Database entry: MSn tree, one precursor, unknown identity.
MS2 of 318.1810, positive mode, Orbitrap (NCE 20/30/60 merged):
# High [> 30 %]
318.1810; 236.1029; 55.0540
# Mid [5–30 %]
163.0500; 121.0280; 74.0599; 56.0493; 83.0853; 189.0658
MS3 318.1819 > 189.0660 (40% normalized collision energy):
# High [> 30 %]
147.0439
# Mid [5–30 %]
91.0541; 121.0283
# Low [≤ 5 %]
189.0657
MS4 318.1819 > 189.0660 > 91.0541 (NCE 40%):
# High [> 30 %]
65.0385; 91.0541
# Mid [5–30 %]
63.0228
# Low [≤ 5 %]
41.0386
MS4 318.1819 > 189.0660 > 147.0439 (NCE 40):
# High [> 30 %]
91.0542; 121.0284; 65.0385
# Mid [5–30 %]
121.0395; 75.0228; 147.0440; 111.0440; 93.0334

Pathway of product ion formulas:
C17H24N3O3+ -(C7H15NO)-> C10H9N2O2+ -(C3H2N2O2)-> C7H7+
C17H24N3O3+ -(C7H15NO)-> C10H9N2O2+ -(CH2N2)-> C9H7O2+
Adduct: [M+H]+
Formula: C17H23N3O3
Smiles: OC(CNC1CCCCC1)COc1ccc(-c2nnco2)cc1
